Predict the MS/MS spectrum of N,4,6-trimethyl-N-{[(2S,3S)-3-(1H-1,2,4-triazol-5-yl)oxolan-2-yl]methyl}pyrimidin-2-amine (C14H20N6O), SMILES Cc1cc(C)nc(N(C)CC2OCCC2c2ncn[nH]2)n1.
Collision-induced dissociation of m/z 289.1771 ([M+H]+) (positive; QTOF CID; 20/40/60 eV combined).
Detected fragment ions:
TALL (over 30%)	289.1786 152.0824 138.1031
MEDIUM (5 to 30%)	110.0718 124.0874 162.1031 122.0723 150.1031 108.0568 82.0418
SHORT (up to 5%)	107.0581 96.0570 83.0512 109.0656 134.0718 80.0502
CCS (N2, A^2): 165.2
